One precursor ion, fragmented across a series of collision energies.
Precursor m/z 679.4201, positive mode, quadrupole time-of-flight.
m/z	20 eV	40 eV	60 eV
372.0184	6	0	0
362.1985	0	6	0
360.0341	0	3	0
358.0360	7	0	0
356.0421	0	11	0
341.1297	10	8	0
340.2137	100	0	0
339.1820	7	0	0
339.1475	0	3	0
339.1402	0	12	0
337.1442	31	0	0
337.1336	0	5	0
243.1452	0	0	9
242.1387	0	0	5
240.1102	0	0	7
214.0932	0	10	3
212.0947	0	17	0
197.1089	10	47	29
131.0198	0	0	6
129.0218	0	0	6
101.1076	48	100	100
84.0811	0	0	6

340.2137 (C19H26N5O+) dominates at low energy and 101.1076 (C5H13N2+) at high energy.
adduct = [2M+H]+
formula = C19H25N5O
smiles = CC1CN(C(=O)NCc2ccc(-n3ccc(C4CC4)n3)cc2)CCN1
